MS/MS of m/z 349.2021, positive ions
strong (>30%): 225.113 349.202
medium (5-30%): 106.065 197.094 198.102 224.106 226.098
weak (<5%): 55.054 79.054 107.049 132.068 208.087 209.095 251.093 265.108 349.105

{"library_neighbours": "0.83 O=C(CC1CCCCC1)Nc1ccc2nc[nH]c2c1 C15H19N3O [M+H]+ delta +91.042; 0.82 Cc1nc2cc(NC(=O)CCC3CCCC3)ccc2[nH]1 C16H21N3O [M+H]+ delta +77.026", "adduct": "[M+H]+", "candidate_formulas": "C21H24N4O (-0.5 ppm), C18H33FOS2 (-2.5 ppm), C9H27F2N8O2P (-4.1 ppm); 17 CHNOPSFCl formulas within 5 ppm", "formula": "C21H24N4O", "name": "3-CYCLOPENTYL-N-(4-{7-METHYLIMIDAZO[1,2-A]PYRIMIDIN-2-YL}PHENYL)PROPANAMIDE", "smiles": "c1(C)ccn2cc(-c3ccc(NC(=O)CCC4CCCC4)cc3)nc2n1", "instrument": "Orbitrap ID-X", "collision_energy": "NCE 20/60/75 merged"}
